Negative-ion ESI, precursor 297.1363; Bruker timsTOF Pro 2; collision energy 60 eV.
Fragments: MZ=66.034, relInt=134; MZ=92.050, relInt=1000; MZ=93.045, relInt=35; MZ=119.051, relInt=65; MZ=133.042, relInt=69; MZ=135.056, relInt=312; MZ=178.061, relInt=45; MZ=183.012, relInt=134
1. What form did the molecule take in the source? [M-H]-
2. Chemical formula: C16H18N4O2
3. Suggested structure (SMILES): CC(Cc1ccncc1)NC(=O)c1cc(=O)[nH]c(C2CC2)n1
